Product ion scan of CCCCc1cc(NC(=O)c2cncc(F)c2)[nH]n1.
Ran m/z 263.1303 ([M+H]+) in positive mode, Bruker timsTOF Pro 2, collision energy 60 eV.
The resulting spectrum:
75.011 76
76.019 364 C5H2N+
79.029 64 C4H3N2+
80.037 66 C4H4N2+
96.025 999 C5H3FN+
123.036 42 C6H4FN2+
202.066 51
215.074 46 C11H8FN4+
Ion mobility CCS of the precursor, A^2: 166.4
